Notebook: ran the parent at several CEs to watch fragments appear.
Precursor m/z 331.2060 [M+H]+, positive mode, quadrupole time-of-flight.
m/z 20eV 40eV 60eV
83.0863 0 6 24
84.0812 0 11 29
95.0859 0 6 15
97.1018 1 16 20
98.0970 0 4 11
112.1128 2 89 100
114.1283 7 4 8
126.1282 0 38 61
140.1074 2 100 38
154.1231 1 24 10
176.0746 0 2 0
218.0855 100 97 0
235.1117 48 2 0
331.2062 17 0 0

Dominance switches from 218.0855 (C9H16NO3S+) to 112.1128 (C7H14N+) across the collision energy range.
Assigned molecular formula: C16H30N2O3S
Canonical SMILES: CC1CCC(NS(=O)(=O)CC(=O)N2CCCC(C)CC2)CC1
What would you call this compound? 2-(4-methylazepan-1-yl)-N-(4-methylcyclohexyl)-2-oxoethane-1-sulfonamide
